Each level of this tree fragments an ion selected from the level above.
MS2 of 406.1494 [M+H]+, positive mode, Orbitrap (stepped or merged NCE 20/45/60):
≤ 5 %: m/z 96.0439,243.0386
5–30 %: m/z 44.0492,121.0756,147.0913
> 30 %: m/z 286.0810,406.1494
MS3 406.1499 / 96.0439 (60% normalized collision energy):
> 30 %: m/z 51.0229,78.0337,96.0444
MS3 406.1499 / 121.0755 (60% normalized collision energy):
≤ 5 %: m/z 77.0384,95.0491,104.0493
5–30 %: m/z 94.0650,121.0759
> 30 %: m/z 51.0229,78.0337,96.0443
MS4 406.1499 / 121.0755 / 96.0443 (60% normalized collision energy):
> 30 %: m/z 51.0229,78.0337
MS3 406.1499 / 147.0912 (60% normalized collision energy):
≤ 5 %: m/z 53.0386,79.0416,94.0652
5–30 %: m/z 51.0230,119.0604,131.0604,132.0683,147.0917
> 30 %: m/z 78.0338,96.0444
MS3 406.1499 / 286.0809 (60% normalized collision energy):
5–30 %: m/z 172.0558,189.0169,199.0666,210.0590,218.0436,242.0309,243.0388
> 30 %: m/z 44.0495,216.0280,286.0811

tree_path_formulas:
C22H21FN5S+, minus C15H12FN3S gives C7H9N2+
C22H21FN5S+, minus C13H10FN3S gives C9H11N2+
C22H21FN5S+, minus C7H8N2 gives C15H13FN3S+
Formula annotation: C22H20FN5S. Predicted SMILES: Cc1sc2ncnc(N3CCN(c4ccccn4)CC3)c2c1-c1ccc(F)cc1. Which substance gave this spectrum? 1-[5-(4-fluorophenyl)-6-methylthieno[2,3-d]pyrimidin-4-yl]-4-(pyridin-2-yl)piperazine.
